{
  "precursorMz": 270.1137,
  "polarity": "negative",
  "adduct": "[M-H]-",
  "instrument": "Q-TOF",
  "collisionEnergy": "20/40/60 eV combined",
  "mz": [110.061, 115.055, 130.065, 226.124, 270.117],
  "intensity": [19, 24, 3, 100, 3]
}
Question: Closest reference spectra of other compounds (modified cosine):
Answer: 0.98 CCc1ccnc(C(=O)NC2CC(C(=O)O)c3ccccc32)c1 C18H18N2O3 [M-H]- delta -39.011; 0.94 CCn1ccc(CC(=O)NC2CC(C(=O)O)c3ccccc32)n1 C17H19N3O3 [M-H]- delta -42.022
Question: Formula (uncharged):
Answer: C16H17NO3
Question: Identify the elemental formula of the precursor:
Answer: C16H16NO3-
Question: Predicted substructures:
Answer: carboxylic acid, amide, benzene ring
Question: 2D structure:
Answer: N(C(=O)C1CC=CC1)C1CC(C(=O)O)c2ccccc21
